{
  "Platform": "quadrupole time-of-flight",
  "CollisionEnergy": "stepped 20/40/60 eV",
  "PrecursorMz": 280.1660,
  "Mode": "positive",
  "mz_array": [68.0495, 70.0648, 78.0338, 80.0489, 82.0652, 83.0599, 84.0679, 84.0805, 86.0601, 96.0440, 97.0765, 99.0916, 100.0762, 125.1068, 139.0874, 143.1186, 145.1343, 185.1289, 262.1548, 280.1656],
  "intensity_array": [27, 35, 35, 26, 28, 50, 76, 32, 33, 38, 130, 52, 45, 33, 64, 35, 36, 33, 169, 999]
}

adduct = [M+H]+
precursor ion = C14H22N3O3+
neutral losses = H2O (water) to 262.1548
formula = C14H21N3O3
rdbe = 6
groups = amide, alcohol, tertiary amine, pyridine, piperazine
smiles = CC(O)CN1CCN(C(=O)COc2cccnc2)CC1
